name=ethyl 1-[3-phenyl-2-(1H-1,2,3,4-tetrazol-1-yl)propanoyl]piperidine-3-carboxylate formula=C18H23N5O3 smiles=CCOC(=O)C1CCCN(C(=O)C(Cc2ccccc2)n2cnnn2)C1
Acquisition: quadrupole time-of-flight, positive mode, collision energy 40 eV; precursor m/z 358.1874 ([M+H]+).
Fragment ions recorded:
masses <- c(84.0811, 110.0605, 120.0811, 128.0499, 128.0711, 131.0498, 145.0767, 156.1025)
heights <- c(100, 27, 26, 36, 80, 29, 51, 79)
assignment <- c("C5H10N+", "C6H8NO+", "C8H10N+", "C9H6N+", "C6H10NO2+", "C9H7O+", NA, "C8H14NO2+")
CCS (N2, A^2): 184.1
